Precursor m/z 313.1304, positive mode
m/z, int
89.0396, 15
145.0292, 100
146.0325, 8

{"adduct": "[M+H]+", "neutral_mass": "312.1222", "formula": "C16H16N4O3", "fragments": "145.0292 C9H5O2+; 89.0396 C7H5+", "smiles": "c12ccccc1oc(C(=O)N1CCC(O)(Cn3ccnn3)C1)c2", "instrument": "Bruker timsTOF Pro 2", "collision_energy": "40 eV", "ccs": "172.5"}
